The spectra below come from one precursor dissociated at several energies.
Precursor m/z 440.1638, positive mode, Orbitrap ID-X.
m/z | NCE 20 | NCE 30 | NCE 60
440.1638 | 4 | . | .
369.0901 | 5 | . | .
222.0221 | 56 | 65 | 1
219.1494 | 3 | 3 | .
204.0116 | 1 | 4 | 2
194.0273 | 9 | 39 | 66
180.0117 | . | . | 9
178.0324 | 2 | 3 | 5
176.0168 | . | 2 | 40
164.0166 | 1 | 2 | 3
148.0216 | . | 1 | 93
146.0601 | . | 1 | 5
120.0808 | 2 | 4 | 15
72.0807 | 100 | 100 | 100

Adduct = [M+H]+
Fragments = 222.0221 C10H8NO3S+; 194.0273 C9H8NO2S+; 176.0168 C9H6NOS+; 148.0216 C8H6NS+; 120.0808 C8H10N+; 72.0807 C4H10N+
Formula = C23H25N3O4S
Smiles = O=C(NC(Cc1ccccc1)C(=O)N1CCCC1)C(O)C(O)c1nc2ccccc2s1
